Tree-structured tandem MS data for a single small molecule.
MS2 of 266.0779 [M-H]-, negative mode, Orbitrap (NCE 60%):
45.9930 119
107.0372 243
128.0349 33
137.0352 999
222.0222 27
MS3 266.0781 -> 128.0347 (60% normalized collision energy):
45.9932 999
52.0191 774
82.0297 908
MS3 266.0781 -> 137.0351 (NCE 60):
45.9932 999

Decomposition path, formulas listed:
C11H12N3O5- -(C6H6N2O2)-> C5H6NO3-
C11H12N3O5- -(C5H7NO3)-> C6H5N2O2-
What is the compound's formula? C11H13N3O5. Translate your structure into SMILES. [O-][N+](=O)c1ccc(NC(=O)CCC(N)C(=O)O)cc1.
